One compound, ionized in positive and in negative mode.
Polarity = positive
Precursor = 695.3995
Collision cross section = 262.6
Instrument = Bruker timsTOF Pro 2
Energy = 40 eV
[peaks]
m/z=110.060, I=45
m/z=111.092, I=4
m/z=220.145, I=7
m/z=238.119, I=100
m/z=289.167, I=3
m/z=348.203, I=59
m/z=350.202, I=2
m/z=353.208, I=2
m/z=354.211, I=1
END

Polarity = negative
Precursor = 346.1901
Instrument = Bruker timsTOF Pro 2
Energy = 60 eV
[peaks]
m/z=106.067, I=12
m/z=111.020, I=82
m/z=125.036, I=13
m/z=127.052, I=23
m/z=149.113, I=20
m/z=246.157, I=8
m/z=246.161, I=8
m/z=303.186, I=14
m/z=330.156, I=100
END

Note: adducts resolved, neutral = 347.1961 from 695.3995 as [2M+H]+, 347.1974 from 346.1901 as [M-H]-.
Formula: C17H25N5O3
Fragments: from the [M-H]- precursor, 330.156 C16H20N5O3-, 303.186 C16H23N4O2-, 127.052 C5H7N2O2-, 125.036 C5H5N2O2-, 111.020 C4H3N2O2-
Smiles: Cc1nn(C)c(C)c1C1C(CN2C(=O)NC(C)(C)C2=O)CC(=O)N1C
